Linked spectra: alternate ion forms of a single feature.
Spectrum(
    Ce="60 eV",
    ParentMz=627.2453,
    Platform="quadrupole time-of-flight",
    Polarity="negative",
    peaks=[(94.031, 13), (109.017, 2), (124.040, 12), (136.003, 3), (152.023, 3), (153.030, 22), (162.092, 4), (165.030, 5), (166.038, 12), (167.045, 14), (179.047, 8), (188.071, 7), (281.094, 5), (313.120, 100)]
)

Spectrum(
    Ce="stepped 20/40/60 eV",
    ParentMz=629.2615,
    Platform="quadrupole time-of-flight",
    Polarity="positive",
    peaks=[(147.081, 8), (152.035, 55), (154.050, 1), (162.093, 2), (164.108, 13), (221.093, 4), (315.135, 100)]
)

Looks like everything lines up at 314.1263 from 627.2453 as [2M-H]-; 314.1271 from 629.2615 as [2M+H]+ neutral.
{"formula": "C17H18N2O4", "fragments": "from the [2M-H]- precursor, 313.120 C17H17N2O4-, 167.045 C7H7N2O3-, 153.030 C6H5N2O3-, 124.040 C6H6NO2-, 94.031 C5H4NO-", "smiles": "COc1cc(=O)[nH]cc1C(=O)N1CCCC1c1ccc(O)cc1"}
